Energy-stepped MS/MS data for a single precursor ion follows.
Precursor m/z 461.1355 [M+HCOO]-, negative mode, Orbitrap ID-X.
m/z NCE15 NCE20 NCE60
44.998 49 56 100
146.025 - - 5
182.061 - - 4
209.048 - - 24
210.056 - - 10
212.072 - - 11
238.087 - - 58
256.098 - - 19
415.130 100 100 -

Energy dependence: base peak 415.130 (C24H19N2O5-) at low CE -> 44.998 (CHO2-) at high CE.
1. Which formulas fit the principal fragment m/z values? 415.130 C24H19N2O5-; 256.098 C15H14NO3-; 238.087 C15H12NO2-; 212.072 C13H10NO2-; 210.056 C13H8NO2-; 209.048 C13H7NO2-; 44.998 CHO2-
2. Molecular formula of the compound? C24H20N2O5
3. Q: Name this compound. N-(1,3-BENZODIOXOL-5-YLMETHYL)-10-ETHYL-11-OXO-10,11-DIHYDRODIBENZO[B,F][1,4]OXAZEPINE-8-CARBOXAMIDE
4. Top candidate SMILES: CCN1C(=O)c2ccccc2Oc2ccc(C(=O)NCc3ccc4c(c3)OCO4)cc21
